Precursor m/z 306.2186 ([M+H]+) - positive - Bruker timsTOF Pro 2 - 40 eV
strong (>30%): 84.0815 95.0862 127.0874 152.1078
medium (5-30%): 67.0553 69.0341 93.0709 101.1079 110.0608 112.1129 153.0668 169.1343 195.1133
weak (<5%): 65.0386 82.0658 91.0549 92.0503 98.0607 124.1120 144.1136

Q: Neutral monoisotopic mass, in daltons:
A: 305.2103
Q: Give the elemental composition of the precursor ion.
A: C17H28N3O2+
Q: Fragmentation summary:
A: 195.1133 C10H15N2O2+; 152.1078 C9H14NO+; 127.0874 C6H11N2O+; 110.0608 C6H8NO+; 101.1079 C5H13N2+; 95.0862 C7H11+; 84.0815 C5H10N+; 69.0341 C4H5O+
Q: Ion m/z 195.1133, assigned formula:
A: C10H15N2O2+
Q: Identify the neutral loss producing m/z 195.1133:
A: C7H13N
Q: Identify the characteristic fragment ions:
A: 84.0815 = tetrahydropyridinium (piperidine type)
Q: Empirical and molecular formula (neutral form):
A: C17H27N3O2
Q: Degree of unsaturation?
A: 6
Q: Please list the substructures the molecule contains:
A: amide; urea; piperidine
Q: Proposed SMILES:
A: C(=O)(C1CC1)N1CCC(NC(=O)NCC2=CCCCC2)CC1
